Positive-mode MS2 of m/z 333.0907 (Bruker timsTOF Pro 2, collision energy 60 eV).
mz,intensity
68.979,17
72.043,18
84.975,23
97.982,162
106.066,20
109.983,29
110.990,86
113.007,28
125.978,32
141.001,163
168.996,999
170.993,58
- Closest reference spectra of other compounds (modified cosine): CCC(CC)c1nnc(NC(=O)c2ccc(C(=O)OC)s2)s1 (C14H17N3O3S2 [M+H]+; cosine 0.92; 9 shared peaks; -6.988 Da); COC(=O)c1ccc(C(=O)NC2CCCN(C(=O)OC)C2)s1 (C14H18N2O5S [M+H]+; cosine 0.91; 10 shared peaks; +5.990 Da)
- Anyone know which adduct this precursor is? [M+H]+
- Candidate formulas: C16H16N2O4S (+1.0 ppm), C12H15F2N4O3P (-4.7 ppm), C8H21ClN6O2S2 (-6.5 ppm), C12H12N8O2S (+9.1 ppm); 86 CHNOPSFCl formulas within 10 ppm
- What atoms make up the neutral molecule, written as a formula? C16H16N2O4S
- Assign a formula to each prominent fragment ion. 168.996 C7H5O3S+, 141.001 C6H5O2S+, 97.982 C4H2OS+
- Neutral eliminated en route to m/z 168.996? C9H12N2O
- Top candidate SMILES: COC(=O)c1ccc(C(=O)N(CCC(N)=O)c2ccccc2)s1
- Name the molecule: methyl 5-[(2-carbamoylethyl)(phenyl)carbamoyl]thiophene-2-carboxylate
